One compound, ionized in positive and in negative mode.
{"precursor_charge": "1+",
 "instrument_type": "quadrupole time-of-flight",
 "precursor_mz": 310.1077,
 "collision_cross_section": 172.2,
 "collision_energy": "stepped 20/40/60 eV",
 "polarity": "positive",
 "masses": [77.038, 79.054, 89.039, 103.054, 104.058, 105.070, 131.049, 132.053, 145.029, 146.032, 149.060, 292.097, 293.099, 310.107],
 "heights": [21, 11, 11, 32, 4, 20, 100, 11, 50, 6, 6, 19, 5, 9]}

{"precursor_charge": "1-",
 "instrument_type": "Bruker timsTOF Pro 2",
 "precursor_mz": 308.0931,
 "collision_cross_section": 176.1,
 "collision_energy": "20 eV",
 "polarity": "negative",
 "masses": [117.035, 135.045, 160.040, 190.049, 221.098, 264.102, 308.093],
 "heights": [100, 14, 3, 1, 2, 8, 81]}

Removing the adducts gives 309.1004 from 310.1077 as [M+H]+; 309.1004 from 308.0931 as [M-H]-.
1. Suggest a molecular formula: C18H15NO4
2. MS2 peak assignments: from the [M-H]- precursor, 264.102 C17H14NO2-, 135.045 C8H7O2-, 117.035 C8H5O-
3. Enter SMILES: O=C(O)c1ccc(CCNC(=O)c2coc3ccccc23)cc1
